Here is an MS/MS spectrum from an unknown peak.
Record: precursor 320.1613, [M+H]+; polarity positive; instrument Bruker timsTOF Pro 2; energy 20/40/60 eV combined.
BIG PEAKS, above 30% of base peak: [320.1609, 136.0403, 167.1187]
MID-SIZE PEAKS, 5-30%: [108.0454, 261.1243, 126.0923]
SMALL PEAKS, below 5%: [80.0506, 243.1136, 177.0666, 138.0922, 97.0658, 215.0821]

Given [M+H]+, one obtains M = 320.1613 - 1.0073 = 319.1540 Da.
How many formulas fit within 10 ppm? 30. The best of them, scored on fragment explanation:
C9H21N9O2S +0.4 ppm, 99%
C16H21N3O4 +2.6 ppm, 100%
C10H22N7O3P +5.8 ppm, 99%
C9H18FN9O3 +7.4 ppm, 99%
C11H19F2N7O2 -8.8 ppm, 81%
Tie-break: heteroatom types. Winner C16H21N3O4 (+2.6 ppm, RDBE 8); runner-up C9H21N9O2S needs more element kinds.
Fragment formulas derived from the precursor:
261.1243 C14H17N2O3+, loss of C2H5NO
167.1187 C9H15N2O+, loss of C7H7NO3
136.0403 C7H6NO2+, loss of C9H16N2O2
126.0923 C7H12NO+, loss of C9H10N2O3
108.0454 C6H6NO+, loss of C10H16N2O3
80.0506 C5H6N+, loss of C11H16N2O4
ID: CNC(=O)C12CCOCC1CN(C(=O)c1cc(C)nc(O)c1)C2  FORMULA: C16H21N3O4
Isomers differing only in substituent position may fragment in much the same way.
